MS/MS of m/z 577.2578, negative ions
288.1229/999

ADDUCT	[2M-H]-
NEUTRAL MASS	289.1314
FORMULA	C16H19NO4
FRAGMENTS	288.1229 C16H18NO4-
INSTRUMENT	Bruker timsTOF Pro 2
COLLISION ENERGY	20 eV
CCS	243.3
